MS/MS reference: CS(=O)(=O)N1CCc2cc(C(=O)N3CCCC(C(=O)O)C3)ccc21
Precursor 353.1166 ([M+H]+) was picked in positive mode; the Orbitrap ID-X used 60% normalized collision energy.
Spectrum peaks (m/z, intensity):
mz <- c(90.0463, 117.0571, 118.0412, 144.0442, 145.0521, 149.0470, 224.0377)
intensity <- c(2, 78, 3, 12, 100, 3, 37)
